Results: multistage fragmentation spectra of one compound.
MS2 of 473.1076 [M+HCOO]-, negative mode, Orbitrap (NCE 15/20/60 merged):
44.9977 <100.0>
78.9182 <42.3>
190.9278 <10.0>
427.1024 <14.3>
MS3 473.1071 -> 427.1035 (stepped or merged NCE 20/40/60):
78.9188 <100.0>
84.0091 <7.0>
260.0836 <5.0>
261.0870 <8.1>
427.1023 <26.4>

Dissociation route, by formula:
C23H26BrN2O4- -(CH2O2)-> C22H24BrN2O2-
FORMULA	C22H25BrN2O2
SMILES	c1ccc(C(=O)N2CCCC(C)(C(=O)NCc3ccccc3C)C2)c(Br)c1
